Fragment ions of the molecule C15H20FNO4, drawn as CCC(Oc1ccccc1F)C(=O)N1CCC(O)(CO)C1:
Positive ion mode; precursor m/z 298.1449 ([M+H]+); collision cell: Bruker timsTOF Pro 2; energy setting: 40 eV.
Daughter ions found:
m/z 172.097 1.00 [C8H14NO3+] / 100.076 0.84 [C5H10NO+] / 154.086 0.30 [C8H12NO2+] / 82.065 0.21 [C5H8N+] / 125.040 0.18 [C7H6FO+] / 153.071 0.12 [C9H10FO+] / 86.023 0.09 [C3H4NO2+] / 118.086 0.09 [C5H12NO2+] / 111.025 0.07 [C6H4FO+] / 70.065 0.06 [C4H8N+] / 116.035 0.05 [C4H6NO3+] / 144.065 0.05 [C6H10NO3+] / 83.049 0.04 [C5H7O+] / 114.055 0.04 [C5H8NO2+] / 71.049 0.03 [C4H7O+] / 187.120 0.03 [C9H17NO3+] / 158.117 0.03 [C8H16NO2+] / 126.054 0.03 [C6H8NO2+] / 97.045 0.02 [C6H6F+] / 83.029 0.02 [C5H4F+].
Collision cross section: 165.7
